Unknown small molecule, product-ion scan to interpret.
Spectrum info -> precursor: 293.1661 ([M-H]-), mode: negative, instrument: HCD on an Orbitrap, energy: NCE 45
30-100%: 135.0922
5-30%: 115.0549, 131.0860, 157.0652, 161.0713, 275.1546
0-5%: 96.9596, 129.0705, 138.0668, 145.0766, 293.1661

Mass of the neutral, [M-H]- basis: 293.1661 + 1.0073 = 294.1734 Da
Of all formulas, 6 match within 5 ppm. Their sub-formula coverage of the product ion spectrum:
C11H24ClFN6 -0.4 ppm, 8%
C19H22N2O +0.6 ppm, 96%
C9H20F2N8O +1.9 ppm, 77%
C16H23FN2O2 -3.3 ppm, 88%
C14H22F4N2 +5.0 ppm, 57%
Note: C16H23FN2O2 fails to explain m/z 275.1546, but C19H22N2O accounts for it as C19H19N2-.
C19H22N2O (+0.6 ppm, RDBE 10) gives the best fit to the product ions.
Explaining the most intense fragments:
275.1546 C19H19N2-, loss of water (H2O)
161.0713 C9H9N2O-, loss of C10H12
157.0652 C11H9O-, loss of C8H12N2
135.0922 C8H11N2-, loss of C11H10O
131.0860 C10H11-, loss of C9H10N2O
Fragmentation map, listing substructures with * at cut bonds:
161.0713 *C(=O)Nc1c(C)cc(C)nc1C
157.0652 *C(=O)C1CC1c1ccccc1C
135.0922 *Nc1c(C)cc(C)nc1C
131.0860 *C1CC1c1ccccc1C
The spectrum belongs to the C19H22N2O compound Cc1cc(C)c(NC(=O)C2CC2c2ccccc2C)c(C)n1.
